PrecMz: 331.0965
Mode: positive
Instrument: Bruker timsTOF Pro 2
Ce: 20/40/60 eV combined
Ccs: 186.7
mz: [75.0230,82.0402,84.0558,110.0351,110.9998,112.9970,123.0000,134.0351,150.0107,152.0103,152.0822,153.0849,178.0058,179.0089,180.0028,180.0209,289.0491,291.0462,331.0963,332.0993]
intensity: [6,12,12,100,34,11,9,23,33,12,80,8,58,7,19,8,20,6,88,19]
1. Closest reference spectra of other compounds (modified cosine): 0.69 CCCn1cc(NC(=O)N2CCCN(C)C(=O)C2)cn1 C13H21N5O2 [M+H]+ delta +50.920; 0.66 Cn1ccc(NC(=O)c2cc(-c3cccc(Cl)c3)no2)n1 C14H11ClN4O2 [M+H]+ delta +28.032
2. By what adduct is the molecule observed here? [M+H]+
3. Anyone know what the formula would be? C16H15ClN4O2
4. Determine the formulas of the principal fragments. 289.0491 C13H10ClN4O2+, 178.0058 C9H5ClNO+, 152.0822 C7H10N3O+, 150.0107 C8H5ClN+, 134.0351 C6H4N3O+, 110.9998 C6H4Cl+, 110.0351 C4H4N3O+, 84.0558 C3H6N3+
5. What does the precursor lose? C3H6 (propene) to 289.0491
6. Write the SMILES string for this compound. CCCn1nccc1NC(=O)c1cc(-c2cccc(Cl)c2)no1
7. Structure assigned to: 3-(3-chlorophenyl)-N-(1-propyl-1H-pyrazol-5-yl)-1,2-oxazole-5-carboxamide
